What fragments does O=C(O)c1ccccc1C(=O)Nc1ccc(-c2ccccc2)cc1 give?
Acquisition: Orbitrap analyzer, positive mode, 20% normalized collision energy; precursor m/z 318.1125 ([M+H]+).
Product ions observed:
#mass	Relative %
149.023	53.7
170.096	100.0
300.103	7.2
